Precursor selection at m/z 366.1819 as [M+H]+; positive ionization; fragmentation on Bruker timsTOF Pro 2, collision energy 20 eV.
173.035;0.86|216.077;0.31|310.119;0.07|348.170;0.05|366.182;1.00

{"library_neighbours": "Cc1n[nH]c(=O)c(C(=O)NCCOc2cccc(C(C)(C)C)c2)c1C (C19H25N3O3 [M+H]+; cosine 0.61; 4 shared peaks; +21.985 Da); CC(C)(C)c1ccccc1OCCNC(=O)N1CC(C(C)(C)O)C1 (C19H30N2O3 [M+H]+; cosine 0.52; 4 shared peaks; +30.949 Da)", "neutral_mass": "365.1739", "formula": "C21H23N3O3", "fragments": "310.119 C17H16N3O3+, 216.077 C11H10N3O2+, 173.035 C9H5N2O2+", "smiles": "C(COc1ccc(C(C)(C)C)cc1)NC(=O)c1cnc2ccccn2c1=O"}
